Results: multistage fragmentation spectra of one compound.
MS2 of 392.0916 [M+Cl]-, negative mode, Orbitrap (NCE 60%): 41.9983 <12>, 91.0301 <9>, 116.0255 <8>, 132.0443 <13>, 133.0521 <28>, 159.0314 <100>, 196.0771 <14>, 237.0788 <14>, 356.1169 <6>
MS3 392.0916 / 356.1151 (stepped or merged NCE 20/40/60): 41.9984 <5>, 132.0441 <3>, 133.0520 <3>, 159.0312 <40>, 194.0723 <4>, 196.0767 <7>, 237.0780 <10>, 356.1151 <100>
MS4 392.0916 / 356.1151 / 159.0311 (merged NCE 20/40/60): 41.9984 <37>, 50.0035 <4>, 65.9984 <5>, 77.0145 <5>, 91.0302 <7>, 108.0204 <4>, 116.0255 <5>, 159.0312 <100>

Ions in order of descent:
C20H15ClN5O2-, minus ClH gives C20H14N5O2-, minus C13H11NO gives C7H3N4O-
1. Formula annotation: C20H15N5O2
2. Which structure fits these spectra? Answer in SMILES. O=C(Nc1ccccc1)c1cccc(C(=O)Nc2ccc3nncn3c2)c1
